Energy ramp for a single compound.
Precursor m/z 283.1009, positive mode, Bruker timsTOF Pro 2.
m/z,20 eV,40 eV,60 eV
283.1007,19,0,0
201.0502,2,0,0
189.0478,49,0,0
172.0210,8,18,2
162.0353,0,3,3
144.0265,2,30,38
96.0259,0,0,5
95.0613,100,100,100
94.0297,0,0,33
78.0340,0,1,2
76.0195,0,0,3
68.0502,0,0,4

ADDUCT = [M+H]+
FRAGMENTS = 189.0478 C7H7F2N2O2+; 172.0210 C7H4F2NO2+; 144.0265 C6H4F2NO+
FORMULA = C12H12F2N4O2
SMILES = Cc1cn[nH]c1CNC(=O)c1ccc(OC(F)F)cn1
